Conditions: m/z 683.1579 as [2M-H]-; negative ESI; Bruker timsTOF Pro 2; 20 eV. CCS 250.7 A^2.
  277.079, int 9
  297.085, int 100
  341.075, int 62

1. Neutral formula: C18H12F2N2O3
2. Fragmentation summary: 297.085 C17H11F2N2O-
3. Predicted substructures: carboxylic acid, amide, benzene ring, pyridine, aryl fluoride
4. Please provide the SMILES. O=C(NC(C(=O)O)c1ccc(F)cc1F)c1ccc2ncccc2c1
